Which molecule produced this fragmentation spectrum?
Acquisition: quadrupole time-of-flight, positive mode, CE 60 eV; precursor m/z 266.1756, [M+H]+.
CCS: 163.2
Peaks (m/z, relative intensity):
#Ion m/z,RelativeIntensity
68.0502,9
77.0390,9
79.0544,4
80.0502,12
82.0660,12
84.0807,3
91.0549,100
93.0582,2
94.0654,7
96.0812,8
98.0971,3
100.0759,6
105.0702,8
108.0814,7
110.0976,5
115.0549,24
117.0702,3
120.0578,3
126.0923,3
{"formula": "C15H23NO3", "smiles": "COC1CC(CO)N(CCOc2cccc(C)c2)C1", "name": "[(2S,4S)-4-methoxy-1-[2-(3-methylphenoxy)ethyl]pyrrolidin-2-yl]methanol"}
